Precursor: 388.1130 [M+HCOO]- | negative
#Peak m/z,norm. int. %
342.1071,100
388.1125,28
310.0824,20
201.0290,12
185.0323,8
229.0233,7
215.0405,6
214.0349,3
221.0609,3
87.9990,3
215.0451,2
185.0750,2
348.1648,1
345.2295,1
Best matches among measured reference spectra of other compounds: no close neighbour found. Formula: C15H16F3N3O3. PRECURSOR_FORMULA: C16H17F3N3O5-. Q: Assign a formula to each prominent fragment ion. 342.1071 C15H15F3N3O3-; 185.0323 C8H4F3N2-. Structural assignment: c1cc2nc(C(F)(F)F)cn2cc1C(=O)N1CC(OC)CC1CO. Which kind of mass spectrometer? Bruker timsTOF Pro 2. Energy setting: stepped 20/40/60 eV. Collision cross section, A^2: 195.6.
